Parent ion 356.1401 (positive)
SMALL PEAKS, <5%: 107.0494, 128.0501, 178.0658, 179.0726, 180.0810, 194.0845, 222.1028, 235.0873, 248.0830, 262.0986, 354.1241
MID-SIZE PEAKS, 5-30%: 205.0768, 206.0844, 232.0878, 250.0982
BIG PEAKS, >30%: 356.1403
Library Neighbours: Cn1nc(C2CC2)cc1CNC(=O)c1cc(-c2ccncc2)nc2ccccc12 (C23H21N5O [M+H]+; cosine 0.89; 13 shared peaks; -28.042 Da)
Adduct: [M+H]+
Formula: C22H17N3O2
Diagnostic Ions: 107.0494 = hydroxybenzyl
Smiles: c1cc(O)ccc1CNC(=O)c1cc(-c2ccncc2)nc2ccccc12
Instrument: Bruker timsTOF Pro 2
Collision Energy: 20/40/60 eV combined
Ccs: 196.5
